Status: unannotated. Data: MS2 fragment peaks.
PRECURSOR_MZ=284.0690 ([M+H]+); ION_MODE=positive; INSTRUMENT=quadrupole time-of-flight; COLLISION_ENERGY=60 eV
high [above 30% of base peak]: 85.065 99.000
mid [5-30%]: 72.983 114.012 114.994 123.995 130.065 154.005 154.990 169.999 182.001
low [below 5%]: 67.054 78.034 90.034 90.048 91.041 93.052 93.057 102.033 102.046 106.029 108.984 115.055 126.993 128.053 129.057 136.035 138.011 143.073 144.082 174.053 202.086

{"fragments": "182.001 C8H5ClNO2+, 169.999 C7H5ClNO2+, 154.990 C7H4ClO2+, 123.995 C6H3ClN+, 85.065 C5H9O+", "formula": "C13H14ClNO4", "rdbe": "7", "name": "3-chloro-5-(oxane-2-amido)benzoic acid", "smiles": "O=C(O)c1cc(Cl)cc(NC(=O)C2CCCCO2)c1"}
